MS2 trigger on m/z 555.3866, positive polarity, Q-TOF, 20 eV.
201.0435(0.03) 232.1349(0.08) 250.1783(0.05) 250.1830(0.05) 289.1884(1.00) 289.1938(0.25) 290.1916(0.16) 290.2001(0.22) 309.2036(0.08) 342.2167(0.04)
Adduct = [2M+Na]+
Formula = C15H26N2O2
Fragments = 289.1884 C15H26N2NaO2+, 232.1349 C14H18NO2+
Smiles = CC(C)(CO)NC(=O)NC12CC3CC(CC(C3)C1)C2
